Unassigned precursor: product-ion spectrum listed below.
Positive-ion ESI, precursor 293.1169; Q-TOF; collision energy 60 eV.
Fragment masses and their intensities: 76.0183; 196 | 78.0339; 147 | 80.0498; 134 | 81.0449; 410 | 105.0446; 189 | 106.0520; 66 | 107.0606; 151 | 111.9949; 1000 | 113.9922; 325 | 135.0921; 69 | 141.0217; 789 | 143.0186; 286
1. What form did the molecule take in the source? [M+H]+
2. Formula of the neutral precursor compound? C14H17ClN4O
3. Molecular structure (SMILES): Clc1cccnc1NCC1CCCOC1c1ccn[nH]1
